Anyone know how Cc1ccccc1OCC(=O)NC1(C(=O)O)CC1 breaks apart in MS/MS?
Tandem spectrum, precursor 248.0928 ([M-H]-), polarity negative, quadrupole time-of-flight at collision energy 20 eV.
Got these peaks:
84.0092 5 C3H2NO2-
100.0405 16 C4H6NO2-
107.0504 100 C7H7O-
110.0245 14 C5H4NO2-
112.0404 25 C5H6NO2-
119.0500 3 C8H7O-
140.0354 70 C6H6NO3-
146.0977 9 C10H12N-
147.0450 23 C9H7O2-
248.0929 23 C13H14NO4-
